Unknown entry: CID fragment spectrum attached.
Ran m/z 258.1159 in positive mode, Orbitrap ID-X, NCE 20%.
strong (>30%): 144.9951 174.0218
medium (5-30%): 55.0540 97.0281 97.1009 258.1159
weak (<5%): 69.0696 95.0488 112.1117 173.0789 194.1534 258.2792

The [M+H]+ assignment implies a neutral mass of 258.1159 - 1.0073 = 257.1086 Da.
Candidates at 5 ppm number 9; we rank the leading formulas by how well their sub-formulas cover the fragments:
C12H19NO3S +0.2 ppm, 99%
C10H21F2NS2 +1.1 ppm, 92%
C10H13F2N5O -0.8 ppm, 35%
C12H17ClFN3 -3.4 ppm, 13%
C9H17F2NO5 +4.5 ppm, 13%
We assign C12H19NO3S, which fits the MS/MS peaks best (+0.2 ppm; RDBE = 4).
Explained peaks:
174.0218 C6H8NO3S+, loss of C6H12
144.9951 C5H5O3S+, loss of C7H15N
97.1009 C7H13+, loss of C5H7NO3S
55.0540 C4H7+, loss of C8H13NO3S
We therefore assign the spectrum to CCC1(CC)CN(S(=O)(=O)c2ccc(C)o2)C1, a compound of formula C12H19NO3S.
